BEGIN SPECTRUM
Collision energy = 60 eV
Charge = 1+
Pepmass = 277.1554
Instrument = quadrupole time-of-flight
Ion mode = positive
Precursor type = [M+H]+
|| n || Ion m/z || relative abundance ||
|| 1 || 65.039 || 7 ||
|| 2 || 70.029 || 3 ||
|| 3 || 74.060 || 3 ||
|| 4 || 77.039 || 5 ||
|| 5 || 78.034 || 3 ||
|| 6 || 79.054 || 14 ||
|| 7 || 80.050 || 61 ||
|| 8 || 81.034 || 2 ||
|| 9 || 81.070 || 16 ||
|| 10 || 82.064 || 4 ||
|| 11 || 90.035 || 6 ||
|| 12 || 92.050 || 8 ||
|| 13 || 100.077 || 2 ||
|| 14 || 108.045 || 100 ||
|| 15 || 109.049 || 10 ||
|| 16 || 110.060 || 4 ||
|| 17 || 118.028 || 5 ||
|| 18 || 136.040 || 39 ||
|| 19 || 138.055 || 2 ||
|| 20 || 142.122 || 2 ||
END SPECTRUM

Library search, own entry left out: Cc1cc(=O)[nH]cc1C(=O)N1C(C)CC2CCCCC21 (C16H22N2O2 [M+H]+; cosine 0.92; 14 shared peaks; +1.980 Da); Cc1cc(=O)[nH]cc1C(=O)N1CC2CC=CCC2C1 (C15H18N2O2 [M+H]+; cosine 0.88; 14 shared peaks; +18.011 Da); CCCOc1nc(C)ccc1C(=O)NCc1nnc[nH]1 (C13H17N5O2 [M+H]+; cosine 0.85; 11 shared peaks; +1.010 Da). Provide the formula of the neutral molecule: C15H20N2O3. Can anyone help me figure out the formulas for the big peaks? 136.040 C7H6NO2+, 108.045 C6H6NO+, 92.050 C6H6N+, 90.035 C6H4N+, 81.070 C6H9+, 80.050 C5H6N+, 79.054 C6H7+, 65.039 C5H5+. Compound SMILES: Cc1cc(=O)[nH]cc1C(=O)N1CCOC2(CCCC2)C1.
